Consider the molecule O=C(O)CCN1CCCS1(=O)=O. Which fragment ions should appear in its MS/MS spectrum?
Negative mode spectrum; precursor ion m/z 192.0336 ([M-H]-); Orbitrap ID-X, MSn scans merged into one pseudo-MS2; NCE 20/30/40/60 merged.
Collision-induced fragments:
Abundant [above 30% of base peak] | 120.012 91.981 64.970 63.962
Less abundant [5-30%] | 192.033
